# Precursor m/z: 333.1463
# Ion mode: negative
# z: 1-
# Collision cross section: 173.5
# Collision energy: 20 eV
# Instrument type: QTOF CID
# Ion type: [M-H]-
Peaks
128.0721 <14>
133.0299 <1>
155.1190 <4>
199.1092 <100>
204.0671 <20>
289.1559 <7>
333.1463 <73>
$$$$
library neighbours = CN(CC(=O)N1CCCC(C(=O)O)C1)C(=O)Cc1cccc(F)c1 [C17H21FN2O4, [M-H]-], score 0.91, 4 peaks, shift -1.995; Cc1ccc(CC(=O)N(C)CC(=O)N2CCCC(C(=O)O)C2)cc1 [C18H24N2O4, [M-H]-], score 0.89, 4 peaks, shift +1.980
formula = C17H22N2O5
fragments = 289.1559 C16H21N2O3-; 204.0671 C11H10NO3-; 199.1092 C9H15N2O3-; 155.1190 C8H15N2O-; 128.0721 C6H10NO2-
smiles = CN(CC(=O)N1CCCC(C(=O)O)C1)C(=O)Cc1ccc(O)cc1
